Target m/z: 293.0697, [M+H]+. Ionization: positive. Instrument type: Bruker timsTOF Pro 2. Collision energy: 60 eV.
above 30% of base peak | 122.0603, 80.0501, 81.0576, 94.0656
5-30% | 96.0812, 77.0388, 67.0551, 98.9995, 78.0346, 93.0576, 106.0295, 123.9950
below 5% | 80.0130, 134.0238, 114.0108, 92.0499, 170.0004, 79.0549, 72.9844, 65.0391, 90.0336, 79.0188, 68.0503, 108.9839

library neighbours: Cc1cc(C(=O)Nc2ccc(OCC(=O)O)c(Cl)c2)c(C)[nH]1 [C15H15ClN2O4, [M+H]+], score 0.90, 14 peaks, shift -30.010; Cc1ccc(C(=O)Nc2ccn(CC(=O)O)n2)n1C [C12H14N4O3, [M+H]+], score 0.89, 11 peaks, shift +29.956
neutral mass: 292.0615
formula: C14H13ClN2O3
fragments: 122.0603 C7H8NO+; 96.0812 C6H10N+; 94.0656 C6H8N+; 81.0576 C5H7N+; 80.0501 C5H6N+
smiles: Cc1ccc(C(=O)Nc2ccc(Cl)c(C(=O)O)c2)n1C
name: 2-chloro-5-(1,5-dimethyl-1H-pyrrole-2-amido)benzoic acid
